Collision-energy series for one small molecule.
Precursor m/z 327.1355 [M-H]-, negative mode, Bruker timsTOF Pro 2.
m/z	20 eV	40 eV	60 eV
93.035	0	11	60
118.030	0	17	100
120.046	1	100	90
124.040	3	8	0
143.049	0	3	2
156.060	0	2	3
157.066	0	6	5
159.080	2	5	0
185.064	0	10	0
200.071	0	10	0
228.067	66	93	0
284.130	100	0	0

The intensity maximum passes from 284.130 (C17H18NO3-) at low energy to 118.030 (C7H4NO-) at high energy.
FRAGMENTS	284.130 C17H18NO3-, 228.067 C13H10NO3-, 200.071 C12H10NO2-, 120.046 C7H6NO-, 118.030 C7H4NO-, 93.035 C6H5O-
FORMULA	C18H20N2O4
SMILES	CC1(C)CC(NC(=O)c2ccoc2CC(N)=O)c2ccccc2O1
